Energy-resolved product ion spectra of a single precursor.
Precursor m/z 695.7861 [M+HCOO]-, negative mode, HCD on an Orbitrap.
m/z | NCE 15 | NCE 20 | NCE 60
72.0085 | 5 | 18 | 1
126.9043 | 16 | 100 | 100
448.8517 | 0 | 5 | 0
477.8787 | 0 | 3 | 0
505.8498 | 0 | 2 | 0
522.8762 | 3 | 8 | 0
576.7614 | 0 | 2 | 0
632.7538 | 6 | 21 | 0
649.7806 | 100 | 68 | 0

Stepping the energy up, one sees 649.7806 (C15H11I3NO4-) lose its lead to 126.9043 (I-).
Formula: C15H12I3NO4
Np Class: Amino acids and Peptides > Small peptides > Aminoacids
Smiles: NC(Cc1cc(I)c(Oc2ccc(O)c(I)c2)c(I)c1)C(=O)O
Name: liothyronine
Main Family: Hominidae
